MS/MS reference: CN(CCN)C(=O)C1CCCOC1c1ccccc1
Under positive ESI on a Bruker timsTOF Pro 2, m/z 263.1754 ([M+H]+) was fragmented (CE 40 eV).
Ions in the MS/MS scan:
picco 91.0553: 43 (C7H7+); picco 98.0613: 29 (C5H8NO+); picco 101.0720: 26 (C4H9N2O+); picco 105.0709: 6 (C8H9+);
picco 110.0612: 5 (C6H8NO+); picco 112.0767: 100 (C6H10NO+); picco 115.0553: 12 (C9H7+); picco 117.0707: 24 (C9H9+);
picco 125.0842: 6 (C7H11NO+); picco 126.0923: 11 (C7H12NO+); picco 128.0627: 8 (C10H8+); picco 129.0702: 6 (C10H9+);
picco 130.0785: 5 (C10H10+); picco 138.0922: 8 (C8H12NO+); picco 140.1077: 21 (C8H14NO+); picco 143.0862: 9 (C11H11+);
picco 144.0833: 6 (C10H10N+); picco 145.1018: 5 (C11H13+); picco 188.1078: 11 (C12H14NO+); picco 232.1336: 6 (C14H18NO2+)
CCS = 161.4
